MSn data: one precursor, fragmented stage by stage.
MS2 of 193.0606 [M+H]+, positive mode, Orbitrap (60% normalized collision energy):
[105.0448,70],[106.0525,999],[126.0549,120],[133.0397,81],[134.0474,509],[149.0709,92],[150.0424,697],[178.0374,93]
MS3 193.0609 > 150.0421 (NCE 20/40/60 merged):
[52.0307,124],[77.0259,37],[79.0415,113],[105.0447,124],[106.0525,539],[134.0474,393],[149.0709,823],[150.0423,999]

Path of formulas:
C9H9N2O3+ -(C2H3O)-> C7H6N2O2+
Formula	C9H8N2O3
Smiles	c1(OC)ccn2c(C(=O)O)cnc2c1
Name	7-METHOXYIMIDAZO[1,2-A]PYRIDINE-3-CARBOXYLIC ACID
